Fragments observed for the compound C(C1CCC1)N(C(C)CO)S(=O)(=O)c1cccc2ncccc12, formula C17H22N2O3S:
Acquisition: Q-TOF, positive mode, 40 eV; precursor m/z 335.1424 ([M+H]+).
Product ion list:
BIG PEAKS (above 30% of base peak): 129.058 209.039. MID-SIZE PEAKS (5-30%): 142.123 145.053 146.061 194.028 210.022 249.070 267.080 277.101 335.143. SMALL PEAKS (below 5%): 84.081 112.112 128.050 307.112.
Ion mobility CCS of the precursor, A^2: 177.4
